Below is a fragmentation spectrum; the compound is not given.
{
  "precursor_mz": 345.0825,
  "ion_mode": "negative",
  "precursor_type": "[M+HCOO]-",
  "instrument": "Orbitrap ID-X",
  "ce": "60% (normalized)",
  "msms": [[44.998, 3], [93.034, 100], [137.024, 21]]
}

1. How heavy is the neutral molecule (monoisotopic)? 300.0845
2. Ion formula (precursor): C14H17O10-
3. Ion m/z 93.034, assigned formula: C6H5O-
4. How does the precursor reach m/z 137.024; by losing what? C7H12O7
5. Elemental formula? C13H16O8
6. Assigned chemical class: Organic oxygen compounds > Organooxygen compounds > Carbohydrates and carbohydrate conjugates
7. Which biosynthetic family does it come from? Shikimates and Phenylpropanoids > Phenolic acids (C6-C1)
8. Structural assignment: c1cc(C(=O)O)ccc1OC1OC(CO)C(O)C(O)C1O
9. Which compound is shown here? 4-(beta-D-glucosyloxy)benzoic acid
10. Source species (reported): Pinus densiflora, Picea abies, Lithospermum erythrorhizon, Cydonia oblonga and 4 more
